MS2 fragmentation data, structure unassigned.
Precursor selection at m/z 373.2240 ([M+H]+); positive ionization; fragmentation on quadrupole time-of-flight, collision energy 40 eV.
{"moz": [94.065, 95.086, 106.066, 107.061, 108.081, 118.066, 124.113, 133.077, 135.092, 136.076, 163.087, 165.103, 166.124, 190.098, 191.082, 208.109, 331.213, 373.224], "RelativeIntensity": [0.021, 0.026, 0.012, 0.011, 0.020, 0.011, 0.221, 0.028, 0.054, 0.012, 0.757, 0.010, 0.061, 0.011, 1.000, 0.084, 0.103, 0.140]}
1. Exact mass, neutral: 372.2161
2. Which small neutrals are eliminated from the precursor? C2H2O (ketene) to 331.213
3. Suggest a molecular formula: C20H28N4O3
4. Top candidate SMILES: CC(=O)N1CC2CCCC(NC(=O)c3cncc(N4CCOCC4)c3)C2C1
5. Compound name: N-(2-acetyl-octahydro-1H-isoindol-4-yl)-5-(morpholin-4-yl)pyridine-3-carboxamide
